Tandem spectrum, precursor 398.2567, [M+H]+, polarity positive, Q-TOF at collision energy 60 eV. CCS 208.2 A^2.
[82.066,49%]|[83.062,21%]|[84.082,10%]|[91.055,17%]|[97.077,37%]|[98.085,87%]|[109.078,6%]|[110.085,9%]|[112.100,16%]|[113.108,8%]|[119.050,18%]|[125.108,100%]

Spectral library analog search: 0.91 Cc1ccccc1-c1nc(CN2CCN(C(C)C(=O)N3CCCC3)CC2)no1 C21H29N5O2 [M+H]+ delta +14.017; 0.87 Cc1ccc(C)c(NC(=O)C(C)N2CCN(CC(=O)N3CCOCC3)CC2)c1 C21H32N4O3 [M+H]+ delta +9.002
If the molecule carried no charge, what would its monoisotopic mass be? 397.2478
Composition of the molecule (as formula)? C22H31N5O2
Fragment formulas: 125.108 C7H13N2+; 98.085 C5H10N2+; 82.066 C5H8N+
Structure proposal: Cc1ccccc1-c1nc(CN2CCN(C(C)C(=O)NC3CCCC3)CC2)no1
